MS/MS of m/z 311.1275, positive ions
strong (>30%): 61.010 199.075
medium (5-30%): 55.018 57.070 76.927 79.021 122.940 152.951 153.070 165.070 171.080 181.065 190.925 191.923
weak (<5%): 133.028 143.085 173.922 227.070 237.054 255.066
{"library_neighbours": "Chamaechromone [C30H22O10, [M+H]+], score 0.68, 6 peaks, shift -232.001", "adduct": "[M+H]+", "formula": "C19H18O4", "fragments": "237.054 C15H9O3+, 227.070 C14H11O3+, 133.028 C8H5O2+, 57.070 C4H9+, 55.018 C3H3O+", "instrument": "Orbitrap ID-X", "collision_energy": "NCE 60"}
